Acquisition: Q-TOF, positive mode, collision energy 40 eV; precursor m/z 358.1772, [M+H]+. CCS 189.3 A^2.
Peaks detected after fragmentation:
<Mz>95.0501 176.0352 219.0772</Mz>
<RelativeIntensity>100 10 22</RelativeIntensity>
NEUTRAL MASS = 357.1689
FORMULA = C19H23N3O4
RDBE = 10
SMILES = c1(C(=O)N(CCN(C)C)Cc2ccc(C)o2)ccc2c(c1)NC(=O)CO2
